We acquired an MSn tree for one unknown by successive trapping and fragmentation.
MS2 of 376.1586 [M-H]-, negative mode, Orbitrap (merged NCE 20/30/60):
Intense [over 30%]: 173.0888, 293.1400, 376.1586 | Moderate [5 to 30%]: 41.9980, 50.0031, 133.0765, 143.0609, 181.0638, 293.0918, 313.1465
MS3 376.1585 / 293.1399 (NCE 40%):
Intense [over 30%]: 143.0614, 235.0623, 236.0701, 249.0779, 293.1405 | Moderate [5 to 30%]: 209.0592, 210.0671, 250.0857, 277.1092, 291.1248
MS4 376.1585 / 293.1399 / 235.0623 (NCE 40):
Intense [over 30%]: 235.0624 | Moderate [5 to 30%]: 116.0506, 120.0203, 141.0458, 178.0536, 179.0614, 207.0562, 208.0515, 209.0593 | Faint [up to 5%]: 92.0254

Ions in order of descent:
C18H20F2N5O2-, minus CH3F2NO gives C17H17N4O-, minus C4H10 gives C13H7N4O-
{"formula": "C18H21F2N5O2", "smiles": "CC(C)Cn1ncc(C(=O)Nc2ccc3c(c2)CCN3C(N)=O)c1C(F)F"}
